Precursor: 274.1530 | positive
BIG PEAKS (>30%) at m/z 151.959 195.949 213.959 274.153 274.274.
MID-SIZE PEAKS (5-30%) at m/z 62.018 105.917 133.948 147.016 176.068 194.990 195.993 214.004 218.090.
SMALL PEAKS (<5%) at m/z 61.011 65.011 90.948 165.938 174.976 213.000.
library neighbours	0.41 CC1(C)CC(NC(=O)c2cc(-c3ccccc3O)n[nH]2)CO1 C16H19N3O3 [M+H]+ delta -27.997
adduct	[M+Na]+
formula	C13H21N3O2
smiles	CC(C)(C)c1noc(CCC(=O)N2CCCC2)n1
name	3-(3-tert-butyl-1,2,4-oxadiazol-5-yl)-1-(pyrrolidin-1-yl)propan-1-one
instrument	Orbitrap ID-X
collision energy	NCE 20
